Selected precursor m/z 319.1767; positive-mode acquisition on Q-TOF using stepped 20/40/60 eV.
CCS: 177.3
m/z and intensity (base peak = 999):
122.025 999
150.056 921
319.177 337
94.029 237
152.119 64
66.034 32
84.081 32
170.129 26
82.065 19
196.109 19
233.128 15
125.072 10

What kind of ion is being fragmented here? [M+H]+. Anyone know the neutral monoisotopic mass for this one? 318.1692. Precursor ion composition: C16H23N4O3+. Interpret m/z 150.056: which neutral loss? C8H15N3O. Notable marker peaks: 84.081 = tetrahydropyridinium (piperidine type). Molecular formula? C16H22N4O3. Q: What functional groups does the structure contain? amide, urea, pyridine, piperidine. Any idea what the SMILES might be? CCOc1ccc(C(=O)N2CCC(N3CCNC3=O)CC2)cn1.
